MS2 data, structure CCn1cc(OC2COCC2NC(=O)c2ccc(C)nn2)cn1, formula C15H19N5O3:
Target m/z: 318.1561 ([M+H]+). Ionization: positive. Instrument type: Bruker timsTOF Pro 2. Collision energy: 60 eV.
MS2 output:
- (77.039;0.221)
- (80.050;0.449) = C5H6N+
- (85.041;0.250) = C3H5N2O+
- (93.046;1.000) = C5H5N2+
- (95.061;0.529) = C5H7N2+
- (97.040;0.671) = C4H5N2O+
- (107.061;0.369) = C6H7N2+
- (120.045;0.397) = C7H6NO+
- (120.059;0.301)
- (121.041;0.660) = C6H5N2O+
- (121.077;0.354) = C7H9N2+
- (133.077;0.760) = C8H9N2+
- (135.056;0.541) = C7H7N2O+
- (148.088;0.183) = C8H10N3+
- (162.067;0.222) = C8H8N3O+
CCS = 172.4
